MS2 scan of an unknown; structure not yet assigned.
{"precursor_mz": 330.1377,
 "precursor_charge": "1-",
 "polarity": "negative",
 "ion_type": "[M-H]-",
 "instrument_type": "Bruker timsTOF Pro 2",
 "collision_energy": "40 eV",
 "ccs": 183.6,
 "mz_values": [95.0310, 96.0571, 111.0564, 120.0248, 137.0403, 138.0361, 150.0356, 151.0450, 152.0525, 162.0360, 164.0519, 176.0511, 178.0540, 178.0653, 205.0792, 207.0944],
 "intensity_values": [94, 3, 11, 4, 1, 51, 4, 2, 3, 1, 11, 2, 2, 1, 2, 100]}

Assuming [M-H]-, what neutral mass results? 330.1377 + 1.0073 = 331.1450 Da.
44 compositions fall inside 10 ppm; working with C16H18FN5O2 (+1.6 ppm; RDBE 10).
Peak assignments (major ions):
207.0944 C11H12FN2O-, loss of C5H5N3O
164.0519 C9H7FNO-, loss of C7H10N4O
150.0356 C8H5FNO-, loss of C8H12N4O
138.0361 C7H5FNO-, loss of C9H12N4O
120.0248 C7H3FN-, loss of C9H14N4O2
111.0564 C5H7N2O-, loss of C11H10FN3O
95.0310 C6H4F-, loss of C10H13N5O2
Suggested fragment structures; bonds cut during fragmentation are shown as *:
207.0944 *N1CCN(C(=O)c2ccc(F)cc2)CC1
138.0361 *N(*)C(=O)c1ccc(F)cc1
95.0310 *c1ccc(F)cc1
Pretty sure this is Cn1nccc1NC(=O)N1CCN(C(=O)c2ccc(F)cc2)CC1 - formula checks out as C16H18FN5O2.
